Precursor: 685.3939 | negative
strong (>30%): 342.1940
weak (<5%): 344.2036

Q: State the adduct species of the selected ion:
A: [2M-H]-
Q: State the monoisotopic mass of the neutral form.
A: 343.2008
Q: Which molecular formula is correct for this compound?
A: C18H25N5O2
Q: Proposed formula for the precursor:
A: C36H49N10O4-
Q: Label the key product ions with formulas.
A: 342.1940 C18H24N5O2-
Q: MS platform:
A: Bruker timsTOF Pro 2
Q: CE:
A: 40 eV
Q: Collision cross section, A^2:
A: 255.9
